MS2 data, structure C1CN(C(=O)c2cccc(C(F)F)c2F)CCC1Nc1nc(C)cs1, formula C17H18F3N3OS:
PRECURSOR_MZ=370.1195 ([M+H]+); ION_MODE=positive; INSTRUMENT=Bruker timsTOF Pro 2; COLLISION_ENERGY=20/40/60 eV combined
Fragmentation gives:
intense, 30-100%: [173.0218 [C8H4F3O+], 370.1201 [C17H19F3N3OS+]]
moderate, 5-30%: [145.0269 [C7H4F3+], 256.0952 [C13H13F3NO+], 115.0335]
CCS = 175.3
